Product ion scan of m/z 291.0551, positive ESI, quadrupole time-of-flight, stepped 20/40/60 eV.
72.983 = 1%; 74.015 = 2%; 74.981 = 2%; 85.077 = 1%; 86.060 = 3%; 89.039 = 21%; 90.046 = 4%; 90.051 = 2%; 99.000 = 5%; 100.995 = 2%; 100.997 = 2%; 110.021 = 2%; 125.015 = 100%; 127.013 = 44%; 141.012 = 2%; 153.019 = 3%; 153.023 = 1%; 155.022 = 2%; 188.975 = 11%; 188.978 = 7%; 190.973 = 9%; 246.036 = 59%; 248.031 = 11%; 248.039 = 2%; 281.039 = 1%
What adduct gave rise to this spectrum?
[M+H]+
Candidate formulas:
C10H17Cl2FO4 (-3.3 ppm), C17H7FN2O2 (-4.6 ppm), C11H15ClN2O3S (-4.7 ppm), C12H7FN4O4 (+9.3 ppm); 59 CHNOPSFCl formulas within 10 ppm
What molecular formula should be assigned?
C11H15ClN2O3S
Annotate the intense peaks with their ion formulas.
246.036 C10H13ClNO2S+, 188.978 C7H6ClO2S+, 125.015 C7H6Cl+, 90.046 C7H6+, 89.039 C7H5+, 86.060 C4H8NO+
Name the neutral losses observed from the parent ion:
CH3NO (formamide (or NH3 + CO)) to 246.036
Groups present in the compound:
amide; sulfonamide; benzene ring; aryl chloride
Annotation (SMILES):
Cc1cc(Cl)ccc1S(=O)(=O)NC(C)(C)C(N)=O
